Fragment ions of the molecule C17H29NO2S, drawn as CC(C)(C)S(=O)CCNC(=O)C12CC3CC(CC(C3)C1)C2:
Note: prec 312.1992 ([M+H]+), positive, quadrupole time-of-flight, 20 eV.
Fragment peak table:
strong [>30%]: 256.138; 312.200
medium [5-30%]: 76.022; 135.118; 206.155
